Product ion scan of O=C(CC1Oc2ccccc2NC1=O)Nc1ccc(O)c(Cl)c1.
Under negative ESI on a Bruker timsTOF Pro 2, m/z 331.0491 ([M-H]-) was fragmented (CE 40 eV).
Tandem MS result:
peakList = [(107.038, 12), (108.046, 87, "C6H6NO-"), (118.030, 100, "C7H4NO-"), (134.025, 20, "C7H4NO2-"), (144.047, 24, "C9H6NO-"), (151.991, 24, "C7H3ClNO-"), (167.985, 15, "C7H3ClNO2-"), (221.996, 10, "C10H5ClNO3-")]
CCS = 176.1
